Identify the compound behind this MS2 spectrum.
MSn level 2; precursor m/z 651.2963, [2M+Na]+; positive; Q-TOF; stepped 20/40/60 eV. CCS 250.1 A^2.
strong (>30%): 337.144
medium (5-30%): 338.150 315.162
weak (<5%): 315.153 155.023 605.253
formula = C17H19FN4O
smiles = CCc1nnc2n1CCN(C(=O)C1CC1c1cccc(F)c1)C2
